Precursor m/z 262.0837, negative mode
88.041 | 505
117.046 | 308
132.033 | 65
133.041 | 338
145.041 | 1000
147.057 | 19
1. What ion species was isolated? [M-H]-
2. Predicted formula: C12H13N3O4
3. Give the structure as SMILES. CC(NC(=O)Cn1c(=O)[nH]c2ccccc21)C(=O)O
4. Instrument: Bruker timsTOF Pro 2
5. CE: 40 eV
6. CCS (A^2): 157.4
